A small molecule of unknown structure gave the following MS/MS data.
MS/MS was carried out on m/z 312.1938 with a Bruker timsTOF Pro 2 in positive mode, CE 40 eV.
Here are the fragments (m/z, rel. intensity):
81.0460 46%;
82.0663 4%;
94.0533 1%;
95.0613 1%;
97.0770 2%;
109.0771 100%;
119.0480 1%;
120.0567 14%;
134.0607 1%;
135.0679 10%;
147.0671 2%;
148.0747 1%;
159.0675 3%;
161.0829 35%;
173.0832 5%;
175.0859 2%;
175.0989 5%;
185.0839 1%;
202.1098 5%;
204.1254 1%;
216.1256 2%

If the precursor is [M+H]+, then M = 312.1938 - 1.0073 = 311.1865 Da.
Accurate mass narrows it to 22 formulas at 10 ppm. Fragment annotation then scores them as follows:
C13H22FN7O -1.5 ppm, 94%
C16H21N7 +2.2 ppm, 100%
C15H26ClN5 -3.7 ppm, 75%
C15H25N3O4 +6.5 ppm, 100%
C13H25N7S -8.6 ppm, 93%
Equal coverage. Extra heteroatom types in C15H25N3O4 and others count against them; C16H21N7 stands (+2.2 ppm, RDBE 10).
Diagnostic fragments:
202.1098 C10H12N5+, loss of C6H10N2
175.0989 C9H11N4+, loss of C7H11N3
173.0832 C9H9N4+, loss of C7H13N3
161.0829 C8H9N4+, loss of C8H13N3
135.0679 C6H7N4+, loss of C10H15N3
120.0567 C6H6N3+, loss of C10H16N4
109.0771 C6H9N2+, loss of C10H13N5
82.0663 C5H8N+, loss of C11H14N6
81.0460 C4H5N2+, loss of C12H17N5
The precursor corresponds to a C16H21N7 species with structure CCn1nccc1CN1CCC(Nc2ccc3nccn3n2)C1.
